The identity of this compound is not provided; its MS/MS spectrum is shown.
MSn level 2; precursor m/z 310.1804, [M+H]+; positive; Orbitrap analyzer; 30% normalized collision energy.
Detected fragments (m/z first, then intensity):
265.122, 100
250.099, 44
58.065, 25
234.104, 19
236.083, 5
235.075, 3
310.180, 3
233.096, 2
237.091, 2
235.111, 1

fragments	265.122 C18H17O2+, 250.099 C17H14O2+, 236.083 C16H12O2+, 234.104 C17H14O+, 58.065 C3H8N+
neutral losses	C2H7N (dimethylamine or ethylamine) to 265.122
formula	C20H23NO2
rdbe	10
class	Alkaloids and derivatives > 6,6a-secoaporphines
smiles	COc1cc(CCN(C)C)c2ccc3ccccc3c2c1OC
name	Atherosperminine
reported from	Annona muricata, Fissistigma glaucescens, Atherosperma moschatum
